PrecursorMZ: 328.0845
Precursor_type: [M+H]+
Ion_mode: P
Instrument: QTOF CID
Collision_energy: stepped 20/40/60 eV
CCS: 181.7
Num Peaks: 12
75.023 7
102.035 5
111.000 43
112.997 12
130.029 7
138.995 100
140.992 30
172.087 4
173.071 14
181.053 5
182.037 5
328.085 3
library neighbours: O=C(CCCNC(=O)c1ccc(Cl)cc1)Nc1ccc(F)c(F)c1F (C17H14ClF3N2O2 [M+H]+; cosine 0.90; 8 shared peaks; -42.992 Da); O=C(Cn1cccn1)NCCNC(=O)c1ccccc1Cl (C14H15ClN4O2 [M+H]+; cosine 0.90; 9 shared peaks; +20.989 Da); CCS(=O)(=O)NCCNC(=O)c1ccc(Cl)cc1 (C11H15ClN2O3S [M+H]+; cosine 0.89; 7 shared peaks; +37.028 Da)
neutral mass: 327.0775
candidate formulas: C16H14N3O3P (-0.2 ppm), C17H14ClN3O2 (-0.7 ppm), C10H19ClF4NO2P (-1.8 ppm), C12H17ClF3N3S (-3.5 ppm), C15H13ClF3N3 (+6.8 ppm); 69 CHNOPSFCl formulas within 10 ppm
formula: C17H14ClN3O2
precursor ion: C17H15ClN3O2+
smiles: N#Cc1cccc(C(=O)NCCNC(=O)c2ccccc2Cl)c1
